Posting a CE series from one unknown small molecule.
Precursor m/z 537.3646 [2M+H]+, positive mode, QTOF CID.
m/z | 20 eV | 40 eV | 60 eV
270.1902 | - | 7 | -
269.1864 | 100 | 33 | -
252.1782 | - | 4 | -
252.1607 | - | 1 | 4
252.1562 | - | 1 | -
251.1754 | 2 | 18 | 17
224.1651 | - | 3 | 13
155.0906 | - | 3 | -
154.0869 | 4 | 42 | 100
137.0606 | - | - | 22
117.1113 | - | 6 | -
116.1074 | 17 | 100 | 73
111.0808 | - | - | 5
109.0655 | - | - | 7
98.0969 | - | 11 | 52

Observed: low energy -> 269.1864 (C14H25N2O3+) base peak; high energy -> 154.0869 (C8H12NO2+) base peak.
{"fragments": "269.1864 C14H25N2O3+; 251.1754 C14H23N2O2+; 224.1651 C13H22NO2+; 154.0869 C8H12NO2+; 137.0606 C8H9O2+; 116.1074 C6H14NO+; 98.0969 C6H12N+", "formula": "C14H24N2O3", "smiles": "CC1CCN(C(=O)CCC2(C)CCC(=O)N2)CC1O", "name": "5-[3-(3-hydroxy-4-methylpiperidin-1-yl)-3-oxopropyl]-5-methylpyrrolidin-2-one"}
